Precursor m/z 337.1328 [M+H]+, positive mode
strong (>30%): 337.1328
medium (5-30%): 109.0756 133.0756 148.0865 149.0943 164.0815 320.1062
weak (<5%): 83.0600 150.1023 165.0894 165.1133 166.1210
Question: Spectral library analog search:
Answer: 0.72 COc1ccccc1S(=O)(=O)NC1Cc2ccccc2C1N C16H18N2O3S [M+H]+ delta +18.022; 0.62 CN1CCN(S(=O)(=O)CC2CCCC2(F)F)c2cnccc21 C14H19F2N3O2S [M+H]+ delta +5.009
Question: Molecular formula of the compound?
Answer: C15H20N4O3S
Question: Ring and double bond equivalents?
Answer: 8
Question: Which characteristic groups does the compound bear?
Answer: methoxy, primary amine, sulfonamide, benzene ring, pyrrolidine, imidazole
Question: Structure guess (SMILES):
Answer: COc1cccc(S(=O)(=O)N2CC(N)C(c3cn(C)cn3)C2)c1
Question: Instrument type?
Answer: Orbitrap ID-X
Question: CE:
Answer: 20% (normalized)
